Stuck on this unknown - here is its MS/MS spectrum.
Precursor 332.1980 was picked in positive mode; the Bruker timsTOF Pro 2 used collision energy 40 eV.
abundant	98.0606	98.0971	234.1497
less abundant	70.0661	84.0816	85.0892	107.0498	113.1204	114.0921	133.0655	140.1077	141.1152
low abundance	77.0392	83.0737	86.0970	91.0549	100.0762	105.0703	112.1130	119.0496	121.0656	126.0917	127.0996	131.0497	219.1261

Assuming [M+H]+, what neutral mass results? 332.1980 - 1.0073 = 331.1907 Da.
Searched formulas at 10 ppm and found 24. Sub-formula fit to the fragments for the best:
C11H25N9OS +1.3 ppm, 97%
C18H25N3O3 +3.4 ppm, 98%
C13H26ClN7O +6.0 ppm, 94%
C12H26N7O2P +6.5 ppm, 97%
C11H22FN9O2 +8.1 ppm, 97%
With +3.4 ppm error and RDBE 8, C18H25N3O3 fits the fragments better than the alternatives.
Which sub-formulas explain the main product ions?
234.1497 C14H20NO2+, loss of C4H6N2O
141.1152 C8H15NO+, loss of C10H11N2O2
140.1077 C8H14NO+, loss of C10H12N2O2
98.0971 C6H12N+, loss of C12H14N2O3
98.0606 C5H8NO+, loss of C13H18N2O2
85.0892 C5H11N+, loss of C13H15N2O3
84.0816 C5H10N+, loss of C13H16N2O3
Suggested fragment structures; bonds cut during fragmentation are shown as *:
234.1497 *CN1CC(COc2ccccc2)OC(C)(C)C1
141.1152 *CC1CN(C*)CC(C)(C)O1
140.1077 *CC1CN(C*)CC(C)(C)O1
All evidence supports C18H25N3O3 with the connectivity n1nc(CN2CC(COc3ccccc3)OC(C)(C)C2)oc1CC.
